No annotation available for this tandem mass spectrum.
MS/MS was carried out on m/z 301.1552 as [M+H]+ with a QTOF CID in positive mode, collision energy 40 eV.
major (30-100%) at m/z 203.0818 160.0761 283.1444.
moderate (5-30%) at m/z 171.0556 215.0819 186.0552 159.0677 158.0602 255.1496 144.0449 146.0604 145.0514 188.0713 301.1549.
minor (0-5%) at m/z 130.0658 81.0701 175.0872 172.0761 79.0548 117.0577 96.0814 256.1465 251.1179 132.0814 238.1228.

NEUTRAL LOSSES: H2O (water) to 283.1444
FORMULA: C17H20N2O3
GROUPS: amide, alcohol, benzene ring, pyridine
SMILES: Cn1c(C(=O)NCC2(O)CCCC2)cc(=O)c2ccccc21
